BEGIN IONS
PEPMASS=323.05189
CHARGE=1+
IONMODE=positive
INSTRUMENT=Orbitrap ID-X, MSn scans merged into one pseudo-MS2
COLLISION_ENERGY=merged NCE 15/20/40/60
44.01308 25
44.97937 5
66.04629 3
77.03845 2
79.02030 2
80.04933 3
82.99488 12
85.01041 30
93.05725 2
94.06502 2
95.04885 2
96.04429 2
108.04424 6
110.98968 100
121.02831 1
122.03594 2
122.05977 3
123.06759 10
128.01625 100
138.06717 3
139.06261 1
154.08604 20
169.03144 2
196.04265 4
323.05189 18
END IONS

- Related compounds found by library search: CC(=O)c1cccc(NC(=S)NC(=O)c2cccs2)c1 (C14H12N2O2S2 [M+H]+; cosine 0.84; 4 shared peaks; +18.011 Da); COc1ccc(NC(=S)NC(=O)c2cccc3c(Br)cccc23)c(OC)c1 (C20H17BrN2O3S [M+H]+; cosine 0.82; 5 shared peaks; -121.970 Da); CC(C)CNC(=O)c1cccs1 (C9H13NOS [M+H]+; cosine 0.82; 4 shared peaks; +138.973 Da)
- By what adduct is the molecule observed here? [M+H]+
- Monoisotopic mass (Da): 322.0446
- Formula: C14H14N2O3S2
- Fragmentation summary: 128.01625 C5H6NOS+; 110.98968 C5H3OS+; 85.01041 C4H5S+
- Which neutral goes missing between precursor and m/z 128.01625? C9H9NO2S
- Known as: N-[(3,4-dimethoxyphenyl)carbamothioyl]thiophene-2-carboxamide
- Inferred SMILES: c1ccc(C(=O)NC(=S)Nc2ccc(OC)c(OC)c2)s1
